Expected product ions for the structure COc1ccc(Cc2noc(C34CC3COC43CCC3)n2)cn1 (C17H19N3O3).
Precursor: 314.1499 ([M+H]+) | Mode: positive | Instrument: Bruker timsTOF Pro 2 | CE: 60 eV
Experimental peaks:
#1 80.050(16)
#2 90.034(11)
#3 92.050(9)
#4 94.066(23)
#5 105.045(11)
#6 106.053(8)
#7 108.045(100)
#8 117.045(37)
#9 120.045(10)
#10 122.061(53)
#11 133.040(18)
#12 134.049(21)
#13 149.071(86)
#14 165.066(63)
Ion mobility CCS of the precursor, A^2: 181.3
